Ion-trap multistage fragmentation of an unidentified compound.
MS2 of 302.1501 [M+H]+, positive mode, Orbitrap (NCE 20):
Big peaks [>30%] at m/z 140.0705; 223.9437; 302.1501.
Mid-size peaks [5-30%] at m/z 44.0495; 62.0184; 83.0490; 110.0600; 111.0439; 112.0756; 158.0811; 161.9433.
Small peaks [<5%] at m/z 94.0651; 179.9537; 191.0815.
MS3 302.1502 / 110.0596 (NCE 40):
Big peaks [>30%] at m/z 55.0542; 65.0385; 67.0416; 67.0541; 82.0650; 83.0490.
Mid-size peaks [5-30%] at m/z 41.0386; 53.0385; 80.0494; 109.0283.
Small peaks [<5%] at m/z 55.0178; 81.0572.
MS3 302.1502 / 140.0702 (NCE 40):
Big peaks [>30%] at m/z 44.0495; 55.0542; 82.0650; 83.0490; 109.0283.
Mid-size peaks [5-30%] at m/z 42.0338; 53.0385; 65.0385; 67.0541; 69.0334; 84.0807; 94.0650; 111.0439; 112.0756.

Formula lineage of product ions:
C16H20N3O3+, minus C10H12N2O2 gives C6H8NO+
1. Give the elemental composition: C16H19N3O3
2. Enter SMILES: CCOc1ccc(-c2noc(C34CNCC3COC4)n2)cc1
